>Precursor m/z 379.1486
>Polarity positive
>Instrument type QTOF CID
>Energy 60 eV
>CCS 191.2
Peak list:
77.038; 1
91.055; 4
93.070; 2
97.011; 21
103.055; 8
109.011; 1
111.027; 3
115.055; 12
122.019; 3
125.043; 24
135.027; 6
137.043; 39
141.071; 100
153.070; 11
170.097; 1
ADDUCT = [M+H]+
FORMULA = C22H22N2O2S
FRAGMENTS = 153.070 C12H9+, 141.071 C11H9+, 137.043 C8H9S+, 125.043 C7H9S+, 97.011 C5H5S+
DIAGNOSTIC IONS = 91.055 = benzyl/tropylium
GROUPS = amide; benzene ring; thiophene
SMILES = CC1c2ccsc2CCN1C(=O)CNC(=O)Cc1cccc2ccccc12
